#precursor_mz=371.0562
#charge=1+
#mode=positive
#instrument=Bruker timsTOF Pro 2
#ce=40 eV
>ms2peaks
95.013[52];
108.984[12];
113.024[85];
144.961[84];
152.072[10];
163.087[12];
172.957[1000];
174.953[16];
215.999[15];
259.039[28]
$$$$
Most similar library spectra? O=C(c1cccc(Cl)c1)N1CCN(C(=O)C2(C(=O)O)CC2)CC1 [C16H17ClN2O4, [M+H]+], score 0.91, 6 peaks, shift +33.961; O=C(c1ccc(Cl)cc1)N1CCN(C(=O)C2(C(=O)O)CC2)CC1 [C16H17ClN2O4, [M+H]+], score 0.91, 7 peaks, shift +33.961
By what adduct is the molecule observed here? [M+H]+
What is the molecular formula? C16H16Cl2N2O4
Formula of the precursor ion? C16H17Cl2N2O4+
Detected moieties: carboxylic acid, amide, benzene ring, piperazine, aryl chloride
Putative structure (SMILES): O=C(c1cccc(Cl)c1Cl)N1CCN(C(=O)C2(C(=O)O)CC2)CC1
